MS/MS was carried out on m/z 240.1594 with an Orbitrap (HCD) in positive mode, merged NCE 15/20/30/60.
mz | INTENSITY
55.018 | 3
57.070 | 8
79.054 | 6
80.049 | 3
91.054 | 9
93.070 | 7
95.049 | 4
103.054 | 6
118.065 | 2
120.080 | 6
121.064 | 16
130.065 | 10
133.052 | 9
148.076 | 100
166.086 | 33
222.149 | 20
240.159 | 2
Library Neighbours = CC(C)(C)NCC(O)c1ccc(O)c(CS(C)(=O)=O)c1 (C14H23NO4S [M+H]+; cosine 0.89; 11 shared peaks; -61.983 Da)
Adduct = [M+H]+
Neutral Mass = 239.1521
Formula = C13H21NO3
Rdbe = 4
Class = Benzene and substituted derivatives / Benzyl alcohols
Smiles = CC(C)(C)NCC(O)c1ccc(O)c(CO)c1
Name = Salbutamol
